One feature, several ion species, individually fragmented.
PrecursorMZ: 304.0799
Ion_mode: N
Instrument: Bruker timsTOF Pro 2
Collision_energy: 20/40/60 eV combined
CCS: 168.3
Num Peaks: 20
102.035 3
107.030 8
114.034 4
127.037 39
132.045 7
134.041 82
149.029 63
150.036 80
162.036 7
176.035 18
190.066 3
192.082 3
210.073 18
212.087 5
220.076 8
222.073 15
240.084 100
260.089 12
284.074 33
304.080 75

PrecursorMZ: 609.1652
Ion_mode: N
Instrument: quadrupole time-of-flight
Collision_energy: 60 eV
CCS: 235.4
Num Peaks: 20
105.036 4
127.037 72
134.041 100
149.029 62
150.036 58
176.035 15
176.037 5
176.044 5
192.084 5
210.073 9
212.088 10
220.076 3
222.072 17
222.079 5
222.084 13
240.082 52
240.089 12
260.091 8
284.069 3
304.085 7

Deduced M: 305.0872 from 304.0799 as [M-H]-; 305.0862 from 609.1652 as [2M-H]-.
Formula: C16H13F2NO3
Fragments: from the [M-H]- precursor, 284.074 C16H11FNO3-, 150.036 C8H5FNO-, 149.029 C8H4FNO-, 134.041 C8H5FN-, 127.037 C7H5F2-
Smiles: O=C(Cc1ccc(F)cc1F)NCc1cccc(C(=O)O)c1
